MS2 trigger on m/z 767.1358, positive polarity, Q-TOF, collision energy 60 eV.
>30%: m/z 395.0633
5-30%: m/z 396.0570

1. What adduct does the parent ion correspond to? [2M+Na]+
2. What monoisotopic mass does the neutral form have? 372.0733
3. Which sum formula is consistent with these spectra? C16H12F4N2O4
